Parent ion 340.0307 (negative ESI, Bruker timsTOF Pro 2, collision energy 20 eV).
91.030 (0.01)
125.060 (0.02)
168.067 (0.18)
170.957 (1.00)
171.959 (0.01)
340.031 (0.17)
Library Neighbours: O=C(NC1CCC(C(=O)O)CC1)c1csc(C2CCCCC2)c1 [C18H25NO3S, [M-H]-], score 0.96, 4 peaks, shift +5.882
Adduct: [M-H]-
Formula: C13H16BrN3O3
Groups: carboxylic acid; urea; pyridine; aryl bromide
Smiles: O=C(Nc1ccncc1Br)NC1CCC(C(=O)O)CC1
Name: 4-{[(3-bromopyridin-4-yl)carbamoyl]amino}cyclohexane-1-carboxylic acid
